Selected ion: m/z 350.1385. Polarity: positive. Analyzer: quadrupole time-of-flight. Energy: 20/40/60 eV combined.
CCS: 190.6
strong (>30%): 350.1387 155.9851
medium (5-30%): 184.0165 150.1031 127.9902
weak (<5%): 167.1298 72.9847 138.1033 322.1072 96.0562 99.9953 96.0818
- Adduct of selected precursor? [M+H]+
- Neutral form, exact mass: 349.1306
- Calculated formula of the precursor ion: C16H21ClN5O2+
- For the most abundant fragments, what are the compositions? 184.0165 C8H7ClNO2+, 167.1298 C8H15N4+, 155.9851 C6H3ClNO2+, 150.1031 C8H12N3+, 127.9902 C5H3ClNO+
- Lost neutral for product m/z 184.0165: C8H14N4
- What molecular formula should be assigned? C16H20ClN5O2
- Rings/DBs: 9
- Substructures: amide; pyridine; aryl chloride
- Compound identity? 5-chloro-6-ethoxy-N-({5H,6H,7H,8H,9H-[1,2,4]triazolo[4,3-a]azepin-3-yl}methyl)pyridine-3-carboxamide
- Identify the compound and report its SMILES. CCOc1ncc(C(=O)NCc2nnc3n2CCCCC3)cc1Cl
